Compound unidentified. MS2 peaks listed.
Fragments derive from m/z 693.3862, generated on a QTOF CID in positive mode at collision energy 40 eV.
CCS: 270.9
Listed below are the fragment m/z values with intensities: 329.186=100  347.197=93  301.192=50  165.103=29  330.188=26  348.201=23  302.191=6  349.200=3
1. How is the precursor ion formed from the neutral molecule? [2M+H]+
2. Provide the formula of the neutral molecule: C19H26N2O4
3. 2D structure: CC(=O)N(C)c1ccc(NC(=O)CC2(C(=O)O)CCCCCC2)cc1
